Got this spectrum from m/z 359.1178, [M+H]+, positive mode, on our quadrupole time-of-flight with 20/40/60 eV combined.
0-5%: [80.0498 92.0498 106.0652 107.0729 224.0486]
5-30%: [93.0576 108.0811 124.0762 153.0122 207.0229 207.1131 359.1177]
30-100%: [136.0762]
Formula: C17H18N4O3S
Smiles: c1(=O)[nH]c(C)cc(C)c1CNC(=O)CCn1cnc2sccc2c1=O
